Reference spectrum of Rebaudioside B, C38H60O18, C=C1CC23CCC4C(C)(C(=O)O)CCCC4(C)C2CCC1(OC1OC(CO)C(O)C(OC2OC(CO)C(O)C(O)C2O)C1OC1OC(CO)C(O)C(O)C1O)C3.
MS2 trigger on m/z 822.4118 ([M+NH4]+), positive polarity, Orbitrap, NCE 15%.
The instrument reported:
- Big peaks, above 30% of base peak: 325.1127 [C12H21O10+] 319.2266 [C20H31O3+]
- Mid-size peaks, 5-30%: 289.0920 [C12H17O8+] 163.0596 [C6H11O5+] 145.0489 [C6H9O4+]
- Small peaks, below 5%: 127.0382 [C6H7O3+] 85.0278 [C4H5O2+]
